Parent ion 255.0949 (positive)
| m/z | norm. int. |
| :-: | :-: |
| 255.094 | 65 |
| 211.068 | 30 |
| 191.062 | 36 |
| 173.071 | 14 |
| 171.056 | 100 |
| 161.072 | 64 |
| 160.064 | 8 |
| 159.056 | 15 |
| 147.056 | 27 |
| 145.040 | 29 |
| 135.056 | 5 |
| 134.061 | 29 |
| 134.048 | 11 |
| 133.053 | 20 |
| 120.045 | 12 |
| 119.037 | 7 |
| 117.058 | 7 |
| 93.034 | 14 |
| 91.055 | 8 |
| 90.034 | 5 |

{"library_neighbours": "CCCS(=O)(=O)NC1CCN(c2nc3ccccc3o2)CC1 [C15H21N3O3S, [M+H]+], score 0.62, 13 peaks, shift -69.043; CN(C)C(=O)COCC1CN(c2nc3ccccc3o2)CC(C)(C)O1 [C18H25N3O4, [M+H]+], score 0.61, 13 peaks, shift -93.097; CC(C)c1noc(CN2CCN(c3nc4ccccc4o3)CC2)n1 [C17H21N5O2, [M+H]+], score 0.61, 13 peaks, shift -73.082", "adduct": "[M+H]+", "neutral_mass": "254.0867", "candidate_formulas": "C14H16ClFO (+1.0 ppm), C13H16FO2P (+1.7 ppm), C10H17F2O3P (-2.8 ppm), C12H12F2N2O2 (+3.7 ppm), C7H13ClF2N6 (+7.1 ppm); 17 CHNOPSFCl formulas within 10 ppm", "formula": "C12H12F2N2O2", "smiles": "FC(F)C1CN(c2nc3ccccc3o2)CCO1", "instrument": "Bruker timsTOF Pro 2", "collision_energy": "40 eV"}
